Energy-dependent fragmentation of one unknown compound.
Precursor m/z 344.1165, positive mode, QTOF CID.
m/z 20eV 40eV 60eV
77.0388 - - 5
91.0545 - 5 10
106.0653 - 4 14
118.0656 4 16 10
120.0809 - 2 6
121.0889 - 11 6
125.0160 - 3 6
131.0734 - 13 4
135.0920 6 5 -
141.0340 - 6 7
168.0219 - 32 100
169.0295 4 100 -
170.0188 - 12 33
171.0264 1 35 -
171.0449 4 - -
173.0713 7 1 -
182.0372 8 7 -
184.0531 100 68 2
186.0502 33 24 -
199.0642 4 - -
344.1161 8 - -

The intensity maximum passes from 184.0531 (C9H11ClNO+) at low energy to 168.0219 (C8H7ClNO+) at high energy.
- Determine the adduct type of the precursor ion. [M+H]+
- What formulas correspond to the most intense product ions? 184.0531 C9H11ClNO+; 168.0219 C8H7ClNO+; 131.0734 C9H9N+; 121.0889 C8H11N+; 118.0656 C8H8N+; 106.0653 C7H8N+; 91.0545 C7H7+
- Elemental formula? C18H18ClN3O2
- Translate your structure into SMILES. COc1cc(Cl)c(C)cc1NCc1nc(-c2ccccc2C)no1
